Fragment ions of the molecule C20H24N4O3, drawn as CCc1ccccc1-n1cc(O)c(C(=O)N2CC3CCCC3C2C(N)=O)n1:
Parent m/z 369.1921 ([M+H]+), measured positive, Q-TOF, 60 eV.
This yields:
77.0393=0.05; 79.0549=0.04; 81.0704=0.07; 91.0546=0.04;
93.0706=0.03; 105.0704=0.04; 110.0968=1.00; 115.0547=0.06;
117.0577=0.22; 118.0649=0.11; 119.0734=0.11; 130.0655=0.09;
132.0446=0.05; 132.0811=0.37; 142.0653=0.04; 160.0758=0.03;
215.0818=0.77
